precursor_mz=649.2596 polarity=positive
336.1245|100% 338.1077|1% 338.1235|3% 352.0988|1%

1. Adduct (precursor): [2M+Na]+
2. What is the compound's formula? C15H23NO4S
3. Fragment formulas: 336.1245 C15H23NNaO4S+
4. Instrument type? Bruker timsTOF Pro 2
5. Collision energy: 40 eV
6. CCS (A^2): 261.7
